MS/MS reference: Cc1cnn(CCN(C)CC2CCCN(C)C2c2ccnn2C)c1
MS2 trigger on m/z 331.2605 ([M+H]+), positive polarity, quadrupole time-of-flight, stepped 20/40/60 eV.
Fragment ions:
70.0663	13
109.0766	2
110.0972	3
152.1190	100
192.1501	11
331.2607	39
CCS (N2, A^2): 177.0
